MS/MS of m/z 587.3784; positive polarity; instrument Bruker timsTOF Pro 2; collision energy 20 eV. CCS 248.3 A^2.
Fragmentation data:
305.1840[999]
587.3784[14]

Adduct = [2M+Na]+
Formula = C15H26N2O3
Fragments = 305.1840 C15H26N2NaO3+
